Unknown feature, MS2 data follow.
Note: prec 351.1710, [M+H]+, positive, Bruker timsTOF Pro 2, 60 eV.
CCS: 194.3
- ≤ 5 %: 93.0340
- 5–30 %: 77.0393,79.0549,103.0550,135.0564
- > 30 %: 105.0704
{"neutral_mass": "350.1630", "precursor_ion": "C21H23N2O3+", "fragments": "105.0704 C8H9+; 103.0550 C8H7+; 77.0393 C6H5+", "diagnostic_ions": "77.0393 = phenyl", "formula": "C21H22N2O3", "rdbe": "12", "smiles": "CC(c1ccccc1)c1nc(-c2ccc(OC3CCOCC3)cc2)no1", "name": "3-[4-(oxan-4-yloxy)phenyl]-5-(1-phenylethyl)-1,2,4-oxadiazole"}
